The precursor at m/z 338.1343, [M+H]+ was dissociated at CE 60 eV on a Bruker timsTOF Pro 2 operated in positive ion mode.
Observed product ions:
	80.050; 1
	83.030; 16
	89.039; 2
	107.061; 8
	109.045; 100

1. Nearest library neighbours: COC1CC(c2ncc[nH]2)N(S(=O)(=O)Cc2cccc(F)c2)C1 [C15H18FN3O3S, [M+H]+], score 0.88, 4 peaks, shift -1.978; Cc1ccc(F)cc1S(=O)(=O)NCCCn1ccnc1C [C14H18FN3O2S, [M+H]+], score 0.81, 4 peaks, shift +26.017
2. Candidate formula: C16H20FN3O2S
3. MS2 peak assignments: 109.045 C7H6F+
4. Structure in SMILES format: C1(c2cnn(C)c2)CS(=O)(=O)CCCN1Cc1ccccc1F
5. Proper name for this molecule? 4-[(2-fluorophenyl)methyl]-3-(1-methyl-1H-pyrazol-4-yl)-1lambda6,4-thiazepane-1,1-dione
